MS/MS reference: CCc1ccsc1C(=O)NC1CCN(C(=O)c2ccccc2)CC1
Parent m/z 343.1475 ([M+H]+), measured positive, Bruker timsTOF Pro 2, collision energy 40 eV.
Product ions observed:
mass/charge = 77.0388 97.0107 105.0338 111.0267 139.0216
Int. = 17 5 40 13 100
